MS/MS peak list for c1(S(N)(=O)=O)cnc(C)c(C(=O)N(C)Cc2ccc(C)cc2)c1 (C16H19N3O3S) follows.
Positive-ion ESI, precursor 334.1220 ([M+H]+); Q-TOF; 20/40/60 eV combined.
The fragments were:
m/z,INTENSITY,annotation
77.0393,8,C6H5+
79.0547,8,C6H7+
80.0501,3,
91.0422,4,C6H5N+
92.0499,3,C6H6N+
103.0548,7,C8H7+
105.0703,69,C8H9+
111.0143,3,C5H5NS+
119.0370,3,C7H5NO+
134.0968,36,C9H12N+
136.1125,2,C9H14N+
171.0226,23,
199.0177,27,
201.0333,32,
303.0810,3,C15H15N2O3S+
334.1228,100,C16H20N3O3S+
